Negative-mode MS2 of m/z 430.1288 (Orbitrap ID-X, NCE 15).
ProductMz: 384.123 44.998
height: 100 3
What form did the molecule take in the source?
[M+HCOO]-
Top-ranked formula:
C19H20ClN5O2
Identify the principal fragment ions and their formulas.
384.123 C19H19ClN5O2-
Neutral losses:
CH2O2 (formic acid from the adduct) to 384.123
What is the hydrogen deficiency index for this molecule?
12
Structure, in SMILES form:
COc1cccc(NC(=O)C2CCN(c3nnc4c(Cl)cccn34)CC2)c1
Identity:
1-{8-CHLORO-[1,2,4]TRIAZOLO[4,3-A]PYRIDIN-3-YL}-N-(3-METHOXYPHENYL)PIPERIDINE-4-CARBOXAMIDE
